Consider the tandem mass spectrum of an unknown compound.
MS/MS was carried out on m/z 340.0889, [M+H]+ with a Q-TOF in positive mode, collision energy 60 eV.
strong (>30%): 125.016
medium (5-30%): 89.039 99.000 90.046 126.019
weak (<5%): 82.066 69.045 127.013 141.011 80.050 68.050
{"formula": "C15H18ClN3O2S", "smiles": "c1nccn1C1CCN(S(=O)(=O)c2c(C)cccc2Cl)CC1"}
